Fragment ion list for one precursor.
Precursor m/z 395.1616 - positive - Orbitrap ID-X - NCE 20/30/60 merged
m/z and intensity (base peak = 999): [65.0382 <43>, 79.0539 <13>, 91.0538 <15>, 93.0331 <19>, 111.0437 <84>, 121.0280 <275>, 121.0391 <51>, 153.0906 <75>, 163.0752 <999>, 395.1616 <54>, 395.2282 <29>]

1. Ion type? [M+H]+
2. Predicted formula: C22H22N2O5
3. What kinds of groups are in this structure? amide; methoxy; benzene ring; furan
4. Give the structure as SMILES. CCCOc1cccc(C(=O)Nc2cc(NC(=O)c3ccco3)ccc2OC)c1
